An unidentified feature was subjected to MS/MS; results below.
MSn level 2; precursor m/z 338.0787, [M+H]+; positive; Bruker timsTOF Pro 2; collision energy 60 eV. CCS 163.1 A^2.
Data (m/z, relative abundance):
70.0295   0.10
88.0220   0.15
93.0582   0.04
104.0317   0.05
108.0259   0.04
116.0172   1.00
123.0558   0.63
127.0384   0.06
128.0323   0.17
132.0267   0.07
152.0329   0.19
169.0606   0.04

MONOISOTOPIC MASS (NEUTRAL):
337.0708
The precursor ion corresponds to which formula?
C12H15F3N3O3S+
Main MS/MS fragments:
123.0558 C6H7N2O+, 88.0220 C3H6NS+
Any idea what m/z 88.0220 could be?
C3H6NS+
Going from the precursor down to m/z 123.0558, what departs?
C6H8F3NO2S
Write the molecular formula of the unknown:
C12H14F3N3O3S
What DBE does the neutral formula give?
6
Which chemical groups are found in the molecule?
thiazole; trifluoromethyl
What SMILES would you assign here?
Cc1csc(=O)n1CCc1nc(CCOCC(F)(F)F)no1
